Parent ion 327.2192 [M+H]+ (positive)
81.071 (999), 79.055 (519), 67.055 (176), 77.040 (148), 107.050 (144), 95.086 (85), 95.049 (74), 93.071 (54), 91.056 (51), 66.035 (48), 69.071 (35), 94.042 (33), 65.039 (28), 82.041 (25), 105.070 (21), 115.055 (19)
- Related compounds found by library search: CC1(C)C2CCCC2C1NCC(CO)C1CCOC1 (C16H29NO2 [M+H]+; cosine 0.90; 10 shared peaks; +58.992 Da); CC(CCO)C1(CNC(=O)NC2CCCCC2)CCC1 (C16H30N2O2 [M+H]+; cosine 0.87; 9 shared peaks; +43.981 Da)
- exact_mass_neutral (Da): 326.2107
- Possible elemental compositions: C13H28F2N4O3 (-3.1 ppm), C19H26N4O (+3.9 ppm), C15H31FO6 (+4.5 ppm), C14H32FN2O3P (-4.7 ppm), C15H32ClFN2O2 (-5.2 ppm); 19 CHNOPSFCl formulas within 10 ppm
- What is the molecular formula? C19H26N4O
- Which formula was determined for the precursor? C19H27N4O+
- Any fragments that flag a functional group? 77.040 = phenyl
- Structure, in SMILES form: C1CCC2C1C(C)(C)C2NCc1nc(COc2ccccc2)n[nH]1
- MS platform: Bruker timsTOF Pro 2
- Energy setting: 60 eV
